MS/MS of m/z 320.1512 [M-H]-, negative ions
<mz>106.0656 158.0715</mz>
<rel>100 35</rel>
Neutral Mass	321.1590
Formula	C18H19N5O
Rdbe	12
Smiles	Cc1ccccc1NC(=O)NCc1cc(-c2ccncc2)nn1C
Instrument	Orbitrap ID-X
Collision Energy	30% (normalized)
